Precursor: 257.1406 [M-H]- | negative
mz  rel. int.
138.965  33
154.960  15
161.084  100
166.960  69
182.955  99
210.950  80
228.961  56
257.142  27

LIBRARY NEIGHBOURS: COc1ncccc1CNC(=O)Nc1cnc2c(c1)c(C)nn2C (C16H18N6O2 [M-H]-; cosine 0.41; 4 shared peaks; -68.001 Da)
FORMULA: C14H18N4O
INSTRUMENT: Orbitrap ID-X
COLLISION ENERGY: NCE 30
